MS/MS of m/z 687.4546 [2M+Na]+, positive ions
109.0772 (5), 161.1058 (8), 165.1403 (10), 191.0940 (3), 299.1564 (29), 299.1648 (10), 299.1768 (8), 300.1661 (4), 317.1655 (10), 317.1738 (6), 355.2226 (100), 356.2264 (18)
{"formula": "C17H28N6O", "groups": "urea, pyrazole", "smiles": "CCCn1cc(NC(=O)NC(C)c2cn(C(C)(C)C)nc2C)cn1", "instrument": "Bruker timsTOF Pro 2", "collision_energy": "60 eV", "ccs": "269.2"}
